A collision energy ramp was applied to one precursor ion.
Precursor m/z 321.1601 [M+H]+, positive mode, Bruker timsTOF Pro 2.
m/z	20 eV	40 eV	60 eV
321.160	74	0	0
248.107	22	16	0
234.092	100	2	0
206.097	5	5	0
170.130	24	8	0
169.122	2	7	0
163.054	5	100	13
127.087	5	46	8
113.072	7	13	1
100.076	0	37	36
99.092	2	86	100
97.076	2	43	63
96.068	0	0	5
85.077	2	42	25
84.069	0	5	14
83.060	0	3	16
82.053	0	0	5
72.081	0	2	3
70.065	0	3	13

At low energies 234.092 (C8H16N3O3S+) dominates the spectrum; 99.092 (C5H11N2+) does so at high energies.
1. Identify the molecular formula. C12H24N4O4S
2. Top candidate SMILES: C(C)NC(=O)CN1CCN(S(=O)(=O)N2CCOCC2)CC1
